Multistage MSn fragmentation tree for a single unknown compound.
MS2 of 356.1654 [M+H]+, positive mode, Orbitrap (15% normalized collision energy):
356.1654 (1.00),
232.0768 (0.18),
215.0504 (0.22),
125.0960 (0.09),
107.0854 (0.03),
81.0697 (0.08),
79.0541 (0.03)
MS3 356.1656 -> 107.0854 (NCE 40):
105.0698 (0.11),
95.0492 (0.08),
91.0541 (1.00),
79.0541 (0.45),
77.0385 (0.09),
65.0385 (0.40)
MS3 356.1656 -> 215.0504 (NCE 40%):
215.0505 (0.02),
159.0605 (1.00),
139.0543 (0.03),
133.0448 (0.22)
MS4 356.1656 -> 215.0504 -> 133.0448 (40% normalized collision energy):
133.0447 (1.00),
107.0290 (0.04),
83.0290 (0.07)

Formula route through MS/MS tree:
C21H23FNO3+ -(C13H12FNO3)-> C8H11+
C21H23FNO3+ -(C8H15NO)-> C13H8FO2+
Question: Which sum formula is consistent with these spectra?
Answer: C21H22FNO3
Question: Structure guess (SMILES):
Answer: O=C(NC1CCC12CCOCC2)c1cccc(Oc2ccc(F)cc2)c1
